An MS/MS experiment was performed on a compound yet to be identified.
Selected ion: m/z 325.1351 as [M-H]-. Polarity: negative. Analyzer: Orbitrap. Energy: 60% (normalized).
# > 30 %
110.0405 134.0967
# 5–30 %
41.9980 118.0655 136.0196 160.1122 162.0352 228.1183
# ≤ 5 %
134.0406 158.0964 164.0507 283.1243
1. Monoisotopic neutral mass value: 326.1431
2. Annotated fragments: 160.1122 C11H14N-, 134.0967 C9H12N-, 118.0655 C8H8N-, 110.0405 C6H5FN-, 41.9980 CNO-
3. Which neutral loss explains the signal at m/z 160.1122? C8H4FNO2
4. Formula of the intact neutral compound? C19H19FN2O2
5. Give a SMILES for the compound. CC(C)c1ccc(NC2CC(=O)N(c3ccc(F)cc3)C2=O)cc1
